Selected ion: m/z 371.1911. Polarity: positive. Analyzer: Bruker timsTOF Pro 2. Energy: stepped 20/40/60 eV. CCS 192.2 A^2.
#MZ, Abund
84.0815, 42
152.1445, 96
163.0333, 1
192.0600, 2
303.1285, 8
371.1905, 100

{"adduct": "[M+H]+", "formula": "C20H26N4OS", "smiles": "O=C(NCc1nnc(-c2ccccc2)s1)C1CCCCN1C1CCCC1", "name": "1-cyclopentyl-N-[(5-phenyl-1,3,4-thiadiazol-2-yl)methyl]piperidine-2-carboxamide"}
